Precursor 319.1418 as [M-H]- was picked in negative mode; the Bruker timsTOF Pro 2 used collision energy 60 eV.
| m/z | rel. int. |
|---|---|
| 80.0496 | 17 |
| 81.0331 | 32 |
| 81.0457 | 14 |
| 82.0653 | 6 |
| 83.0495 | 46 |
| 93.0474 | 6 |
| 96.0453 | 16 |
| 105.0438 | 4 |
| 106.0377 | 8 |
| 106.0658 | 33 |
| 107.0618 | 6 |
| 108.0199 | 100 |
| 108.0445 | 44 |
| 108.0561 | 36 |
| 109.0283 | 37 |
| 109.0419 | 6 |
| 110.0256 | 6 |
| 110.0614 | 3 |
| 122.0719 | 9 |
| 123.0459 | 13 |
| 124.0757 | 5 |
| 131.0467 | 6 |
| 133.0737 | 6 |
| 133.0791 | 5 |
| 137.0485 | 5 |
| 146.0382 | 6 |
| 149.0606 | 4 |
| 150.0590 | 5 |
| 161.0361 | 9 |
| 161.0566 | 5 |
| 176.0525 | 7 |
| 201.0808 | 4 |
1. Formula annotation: C15H20N4O4
2. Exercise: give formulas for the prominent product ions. 108.0561 C5H6N3-, 108.0445 C6H6NO-, 108.0199 C4H2N3O-
3. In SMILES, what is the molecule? Cc1noc(C)c1C(C)C(=O)Nc1cnn(C(C)(C)C(=O)O)c1
4. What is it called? 2-{4-[2-(3,5-dimethyl-1,2-oxazol-4-yl)propanamido]-1H-pyrazol-1-yl}-2-methylpropanoic acid
